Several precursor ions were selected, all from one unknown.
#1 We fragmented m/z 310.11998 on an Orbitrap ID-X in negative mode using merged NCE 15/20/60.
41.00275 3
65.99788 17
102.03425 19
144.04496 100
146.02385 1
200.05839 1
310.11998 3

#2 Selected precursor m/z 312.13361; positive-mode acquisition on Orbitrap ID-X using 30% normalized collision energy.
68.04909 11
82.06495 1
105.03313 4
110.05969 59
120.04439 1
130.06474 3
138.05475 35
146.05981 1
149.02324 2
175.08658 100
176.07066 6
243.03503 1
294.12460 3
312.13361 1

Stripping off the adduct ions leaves 311.1273 from 310.11998 as [M-H]-, 311.1263 from 312.13361 as [M+H]+.
What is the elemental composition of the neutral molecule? C17H17N3O3
Annotated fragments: from the [M+H]+ precursor, 175.08658 C10H11N2O+, 138.05475 C7H8NO2+, 110.05969 C6H8NO+, 68.04909 C4H6N+
Putative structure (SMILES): Cc1noc(C)c1CC(=O)NCc1cc(-c2ccccc2)on1
